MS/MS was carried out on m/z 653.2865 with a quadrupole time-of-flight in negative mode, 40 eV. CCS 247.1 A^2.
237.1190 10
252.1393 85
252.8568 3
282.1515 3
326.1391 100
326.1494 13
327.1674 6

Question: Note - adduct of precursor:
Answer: [2M-H]-
Question: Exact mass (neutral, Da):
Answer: 327.1471
Question: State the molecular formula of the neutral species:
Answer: C19H21NO4
Question: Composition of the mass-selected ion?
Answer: C38H41N2O8-
Question: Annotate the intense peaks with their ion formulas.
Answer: 326.1391 C19H20NO4-; 252.1393 C17H18NO-
Question: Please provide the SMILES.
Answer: COc1cc(C)c(-c2cncc(C3OCCC3C(=O)O)c2)c(C)c1
Question: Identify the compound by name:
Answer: rac-(2R,3R)-2-[5-(4-methoxy-2,6-dimethylphenyl)pyridin-3-yl]oxolane-3-carboxylic acid
